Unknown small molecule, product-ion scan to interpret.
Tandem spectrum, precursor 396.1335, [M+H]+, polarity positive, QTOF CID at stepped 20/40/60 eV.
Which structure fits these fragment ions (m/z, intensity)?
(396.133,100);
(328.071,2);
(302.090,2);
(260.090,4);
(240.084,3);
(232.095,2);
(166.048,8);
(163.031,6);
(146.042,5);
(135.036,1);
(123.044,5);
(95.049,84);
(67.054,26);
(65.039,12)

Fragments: 166.048 C6H7F3NO+; 163.031 C8H4FN2O+; 95.049 C6H7O+; 67.054 C5H7+; 65.039 C5H5+
Formula: C19H17F4N3O2
Smiles: CC(C)C#CC(=O)N1CCC(c2nc(-c3ccc(F)cc3)no2)(C(F)(F)F)C1
Name: 1-{3-[3-(4-fluorophenyl)-1,2,4-oxadiazol-5-yl]-3-(trifluoromethyl)pyrrolidin-1-yl}-4-methylpent-2-yn-1-one
